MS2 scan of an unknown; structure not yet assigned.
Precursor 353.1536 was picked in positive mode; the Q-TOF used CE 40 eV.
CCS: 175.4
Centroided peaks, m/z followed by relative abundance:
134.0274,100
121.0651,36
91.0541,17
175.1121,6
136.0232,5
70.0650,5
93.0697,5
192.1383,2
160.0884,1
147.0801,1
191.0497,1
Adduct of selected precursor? [M+H]+. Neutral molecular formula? C17H24N2O4S. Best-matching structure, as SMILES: COc1ccccc1CC1CCCN1C(=O)CN1CCCS1(=O)=O.
